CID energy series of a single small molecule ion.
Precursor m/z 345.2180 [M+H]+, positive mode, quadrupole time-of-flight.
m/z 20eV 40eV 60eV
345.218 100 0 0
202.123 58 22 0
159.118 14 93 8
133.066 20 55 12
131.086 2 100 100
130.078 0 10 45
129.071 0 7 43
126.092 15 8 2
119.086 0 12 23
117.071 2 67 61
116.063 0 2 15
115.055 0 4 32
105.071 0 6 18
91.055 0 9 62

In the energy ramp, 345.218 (C20H29N2O3+) starts as the base peak and 131.086 (C10H11+) ends as it.
Which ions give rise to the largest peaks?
202.123 C13H16NO+; 159.118 C12H15+; 131.086 C10H11+; 130.078 C10H10+; 129.071 C10H9+; 126.092 C7H12NO+; 119.086 C9H11+; 117.071 C9H9+
Which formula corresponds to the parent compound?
C20H28N2O3
Top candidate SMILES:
CCc1ccc(C2CCN(C(=O)NC3CCC(C(=O)O)CC3)C2)cc1
